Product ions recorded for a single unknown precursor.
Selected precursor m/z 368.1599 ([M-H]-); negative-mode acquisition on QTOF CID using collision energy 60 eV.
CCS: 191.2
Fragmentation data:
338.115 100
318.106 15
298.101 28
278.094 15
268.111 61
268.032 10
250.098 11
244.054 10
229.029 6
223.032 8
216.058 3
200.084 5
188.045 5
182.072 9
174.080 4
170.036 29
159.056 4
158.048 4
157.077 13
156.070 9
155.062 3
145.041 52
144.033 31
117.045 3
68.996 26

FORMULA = C18H22F3N3O2
SMILES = CC1C(=O)Nc2cc(C(=O)NC(C3CCCC3)C(F)(F)F)ccc2N1C
NAME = N-(1-cyclopentyl-2,2,2-trifluoroethyl)-1,2-dimethyl-3-oxo-1,2,3,4-tetrahydroquinoxaline-6-carboxamide
